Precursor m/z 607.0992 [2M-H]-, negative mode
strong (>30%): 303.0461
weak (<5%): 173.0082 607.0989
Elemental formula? C11H13FN2O5S
Molecular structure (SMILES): O=C(O)CNC(=O)CNS(=O)(=O)Cc1ccc(F)cc1
Which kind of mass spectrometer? Bruker timsTOF Pro 2
CE: 20 eV
Collision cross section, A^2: 220.0
